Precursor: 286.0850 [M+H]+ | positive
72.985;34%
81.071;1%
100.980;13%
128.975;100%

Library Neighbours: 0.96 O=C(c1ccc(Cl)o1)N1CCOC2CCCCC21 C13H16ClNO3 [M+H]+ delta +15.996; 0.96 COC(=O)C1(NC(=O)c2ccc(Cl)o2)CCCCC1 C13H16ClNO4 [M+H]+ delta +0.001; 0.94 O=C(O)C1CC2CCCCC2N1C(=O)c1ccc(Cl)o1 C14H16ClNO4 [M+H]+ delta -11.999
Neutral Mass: 285.0768
Candidate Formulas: C9H17F2N3OS2 (-1.4 ppm), C13H16ClNO4 (+3.3 ppm), C10H18F2NO2PS (+4.7 ppm), C7H8F5N7 (+5.6 ppm), C8H14ClF2N5O2 (-9.4 ppm); 37 CHNOPSFCl formulas within 10 ppm
Formula: C13H16ClNO4
Smiles: O=C(O)CCC1CCCCN1C(=O)c1ccc(Cl)o1
Instrument: Bruker timsTOF Pro 2
Collision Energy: 60 eV
Ccs: 159.4
